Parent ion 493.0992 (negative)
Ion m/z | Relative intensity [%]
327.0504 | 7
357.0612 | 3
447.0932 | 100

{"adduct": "[M+HCOO]-", "neutral_mass": "448.1006", "formula": "C21H20O11", "fragments": "447.0932 C21H19O11-; 327.0504 C17H11O7-", "np_class": "Shikimates and Phenylpropanoids; Flavonoids", "smiles": "O=c1cc(-c2ccc(O)c(O)c2)oc2c(C3OC(CO)C(O)C(O)C3O)c(O)cc(O)c12", "name": "Orientin", "instrument": "Orbitrap ID-X", "collision_energy": "NCE 15"}
